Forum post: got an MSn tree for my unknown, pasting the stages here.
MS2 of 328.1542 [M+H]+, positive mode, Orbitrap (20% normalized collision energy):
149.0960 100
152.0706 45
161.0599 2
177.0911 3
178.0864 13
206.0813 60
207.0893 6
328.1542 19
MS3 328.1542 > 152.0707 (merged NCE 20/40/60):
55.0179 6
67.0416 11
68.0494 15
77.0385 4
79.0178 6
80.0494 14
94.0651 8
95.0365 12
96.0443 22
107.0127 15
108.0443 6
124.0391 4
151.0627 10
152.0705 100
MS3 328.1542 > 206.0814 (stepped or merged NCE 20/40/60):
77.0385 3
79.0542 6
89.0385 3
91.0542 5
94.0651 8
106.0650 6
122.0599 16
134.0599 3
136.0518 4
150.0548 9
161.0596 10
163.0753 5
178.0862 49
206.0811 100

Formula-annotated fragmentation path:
C19H22NO4+ -(C11H12O2)-> C8H10NO2+
C19H22NO4+ -(C8H10O)-> C11H12NO3+
Elemental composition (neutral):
C19H21NO4
Report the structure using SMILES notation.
Cc1cc(C)cc(OC(C)C(=O)Nc2ccc3c(c2)OCCO3)c1
